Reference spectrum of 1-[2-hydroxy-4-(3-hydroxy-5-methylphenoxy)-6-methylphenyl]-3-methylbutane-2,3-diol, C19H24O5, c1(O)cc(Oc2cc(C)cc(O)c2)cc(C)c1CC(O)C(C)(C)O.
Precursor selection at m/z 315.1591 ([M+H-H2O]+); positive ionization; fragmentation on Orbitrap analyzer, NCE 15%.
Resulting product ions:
tall (above 30% of base peak):
191.107 [C12H15O2+]	243.102 [C15H15O3+]	315.158
medium (5-30%):
85.065 [C5H9O+]	115.039
short (below 5%):
149.060 [C9H9O2+]	163.112 [C11H15O+]
